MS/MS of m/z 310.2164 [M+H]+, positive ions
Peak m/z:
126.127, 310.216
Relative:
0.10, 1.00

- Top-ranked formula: C21H27NO
- Fragment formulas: 126.127 C8H16N+
- Compound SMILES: CC(COc1ccccc1Cc1ccccc1)N1CCCCC1
- Name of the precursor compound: Benproperine
- Instrument: Orbitrap ID-X
- Which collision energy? NCE 20
